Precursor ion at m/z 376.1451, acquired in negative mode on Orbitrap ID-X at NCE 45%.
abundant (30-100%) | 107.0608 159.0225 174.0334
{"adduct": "[M-H]-", "formula": "C17H23N5O3S", "precursor_ion": "C17H22N5O3S-", "fragments": "107.0608 C6H7N2-", "smiles": "CCn1cnc(S(=O)(=O)N2CCC(C(=O)Nc3ncccc3C)CC2)c1", "name": "1-[(1-ethyl-1H-imidazol-4-yl)sulfonyl]-N-(3-methylpyridin-2-yl)piperidine-4-carboxamide"}
